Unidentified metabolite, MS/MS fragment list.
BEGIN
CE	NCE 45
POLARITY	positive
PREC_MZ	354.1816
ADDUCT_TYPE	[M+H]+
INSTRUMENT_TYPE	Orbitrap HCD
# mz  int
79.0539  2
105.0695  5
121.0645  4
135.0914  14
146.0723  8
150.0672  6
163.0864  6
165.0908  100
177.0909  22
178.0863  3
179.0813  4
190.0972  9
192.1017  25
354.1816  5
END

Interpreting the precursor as [M+H]+ gives M = 354.1816 - 1.0073, i.e. 353.1743 Da.
Within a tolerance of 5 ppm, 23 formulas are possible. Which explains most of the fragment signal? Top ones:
C13H23N9OS -0.9 ppm, 97%
C20H23N3O3 +1.1 ppm, 100%
C17H24FN3O4 -2.2 ppm, 100%
C15H24ClN7O +3.5 ppm, 100%
C14H24N7O2P +4.0 ppm, 100%
Tie-break: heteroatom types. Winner C20H23N3O3 (+1.1 ppm, RDBE 11); runner-up C17H24FN3O4 needs more element kinds.
Assigned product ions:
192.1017 C11H14NO2+, loss of C9H10N2O
190.0972 C10H12N3O+, loss of C10H12O2
177.0909 C11H13O2+, loss of C9H11N3O
165.0908 C10H13O2+, loss of C10H11N3O
135.0914 C8H11N2+, loss of C12H13NO3
Substructure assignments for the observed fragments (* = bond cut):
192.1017 *N1CCc2cc(OC)c(OC)cc2C1
177.0909 *CCc1cc(OC)c(OC)cc1C*
135.0914 *c1cc2c(nn1)CCCC2
Verdict: COc1cc2c(cc1OC)CN(C(=O)c1cc3c(nn1)CCCC3)CC2 (formula C20H23N3O3).
